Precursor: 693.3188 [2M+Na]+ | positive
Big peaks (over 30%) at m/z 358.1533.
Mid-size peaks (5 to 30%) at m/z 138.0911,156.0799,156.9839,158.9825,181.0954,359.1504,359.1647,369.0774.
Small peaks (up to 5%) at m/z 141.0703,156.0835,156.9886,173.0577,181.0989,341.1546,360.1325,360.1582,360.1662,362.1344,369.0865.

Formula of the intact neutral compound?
C17H22FN3O3
Q: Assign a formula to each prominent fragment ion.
138.0911 C8H12NO+
Annotated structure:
CC(Cc1c(C)noc1C)NC(=O)NCCOc1cccc(F)c1
MS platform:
Bruker timsTOF Pro 2
Which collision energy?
60 eV
CCS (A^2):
248.2
